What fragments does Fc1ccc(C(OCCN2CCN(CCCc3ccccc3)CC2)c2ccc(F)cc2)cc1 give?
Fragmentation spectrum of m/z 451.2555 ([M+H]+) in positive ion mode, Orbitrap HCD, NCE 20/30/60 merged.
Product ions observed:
# s (over 30%)
203.0669 [C13H9F2+] 183.0608 [C13H8F+]
# m (5 to 30%)
201.0515 [C13H7F2+]
# w (up to 5%)
247.1810 [C15H23N2O+]
